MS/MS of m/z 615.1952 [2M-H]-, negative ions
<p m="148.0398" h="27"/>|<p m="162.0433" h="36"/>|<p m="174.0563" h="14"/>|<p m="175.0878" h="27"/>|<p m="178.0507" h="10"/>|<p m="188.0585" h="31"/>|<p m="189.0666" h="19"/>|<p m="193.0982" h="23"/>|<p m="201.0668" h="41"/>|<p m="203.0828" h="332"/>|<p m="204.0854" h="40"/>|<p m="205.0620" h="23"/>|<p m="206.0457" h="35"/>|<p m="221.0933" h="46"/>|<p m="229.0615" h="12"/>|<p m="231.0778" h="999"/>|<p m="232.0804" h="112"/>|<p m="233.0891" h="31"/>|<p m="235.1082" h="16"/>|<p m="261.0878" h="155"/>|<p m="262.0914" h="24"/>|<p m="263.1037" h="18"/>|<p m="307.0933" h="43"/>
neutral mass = 308.1008
formula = C14H16N2O6
fragments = 307.0933 C14H15N2O6-; 261.0878 C13H13N2O4-; 231.0778 C12H11N2O3-; 221.0933 C11H13N2O3-; 206.0457 C10H8NO4-; 203.0828 C11H11N2O2-; 201.0668 C11H9N2O2-; 162.0433 C8H6N2O2-
groups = carboxylic acid, amide, lactam, methoxy, benzene ring
smiles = COCCN(CC(=O)O)C(=O)c1ccc2c(c1)NC(=O)CO2
instrument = Bruker timsTOF Pro 2
collision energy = 60 eV
ccs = 235.7
